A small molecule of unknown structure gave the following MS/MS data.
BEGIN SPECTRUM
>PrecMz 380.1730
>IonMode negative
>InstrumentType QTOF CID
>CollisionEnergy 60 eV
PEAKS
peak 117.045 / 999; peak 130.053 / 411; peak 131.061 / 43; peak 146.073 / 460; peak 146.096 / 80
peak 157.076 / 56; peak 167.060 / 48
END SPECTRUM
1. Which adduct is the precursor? [M+HCOO]-
2. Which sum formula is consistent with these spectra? C19H21N5O
3. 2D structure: C#CCCC1(CCC(=O)NCc2nc3ccccc3n2C2CC2)N=N1
4. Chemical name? 3-[3-(but-3-yn-1-yl)-3H-diazirin-3-yl]-N-[(1-cyclopropyl-1H-1,3-benzodiazol-2-yl)methyl]propanamide
